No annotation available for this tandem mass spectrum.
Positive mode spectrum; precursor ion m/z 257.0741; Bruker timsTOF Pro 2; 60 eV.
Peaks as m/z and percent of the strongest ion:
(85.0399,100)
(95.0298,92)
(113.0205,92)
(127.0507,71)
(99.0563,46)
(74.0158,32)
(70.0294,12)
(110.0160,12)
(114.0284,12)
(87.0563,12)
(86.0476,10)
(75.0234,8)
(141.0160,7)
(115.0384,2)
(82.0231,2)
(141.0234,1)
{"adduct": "[M+H]+", "formula": "C11H10F2N2O3", "smiles": "c1(F)ccc(OCC(=O)N2CCNC2=O)c(F)c1", "name": "1-[2-(2,4-difluorophenoxy)acetyl]imidazolidin-2-one"}
